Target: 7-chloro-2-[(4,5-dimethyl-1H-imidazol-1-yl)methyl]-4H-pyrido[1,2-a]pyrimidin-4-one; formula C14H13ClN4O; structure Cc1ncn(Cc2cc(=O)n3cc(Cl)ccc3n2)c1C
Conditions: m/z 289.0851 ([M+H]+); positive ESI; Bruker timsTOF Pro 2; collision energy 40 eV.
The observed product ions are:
165.0220  100.0 "C8H6ClN2+"
193.0171  44.8 "C9H6ClN2O+"
97.0765  20.4 "C5H9N2+"
289.0860  19.1 "C14H14ClN4O+"
109.0765  18.3 "C6H9N2+"
133.0766  17.5 "C8H9N2+"
111.9955  16.7
247.0750  16.3 "C12H12ClN4+"
137.0716  15.3
139.0065  14.9
95.0608  11.3 "C5H7N2+"
161.0718  9.4 "C9H9N2O+"
261.0909  7.9 "C13H14ClN4+"
123.0925  7.9
96.0684  6.9 "C5H8N2+"
153.0220  5.8 "C7H6ClN2+"
